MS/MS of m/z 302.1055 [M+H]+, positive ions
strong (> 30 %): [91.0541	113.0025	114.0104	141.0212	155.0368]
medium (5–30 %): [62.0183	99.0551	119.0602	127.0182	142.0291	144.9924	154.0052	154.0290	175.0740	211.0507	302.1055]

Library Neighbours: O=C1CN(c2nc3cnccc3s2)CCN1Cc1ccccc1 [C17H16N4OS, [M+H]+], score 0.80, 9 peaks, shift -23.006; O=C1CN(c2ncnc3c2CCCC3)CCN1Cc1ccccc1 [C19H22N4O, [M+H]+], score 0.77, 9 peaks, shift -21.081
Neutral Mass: 301.0982
Formula: C16H16ClN3O
Fragments: 175.0740 C9H9N3O+, 155.0368 C7H8ClN2+, 154.0052 C7H5ClNO+, 141.0212 C6H6ClN2+, 127.0182 C9H3O+, 114.0104 C5H5ClN+, 113.0025 C8HO+, 91.0541 C7H7+
Rdbe: 10
Smiles: O=C1CN(c2ccncc2Cl)CCN1Cc1ccccc1
Name: 1-benzyl-4-(3-chloropyridin-4-yl)piperazin-2-one
Instrument: Orbitrap ID-X
Collision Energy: 60% (normalized)
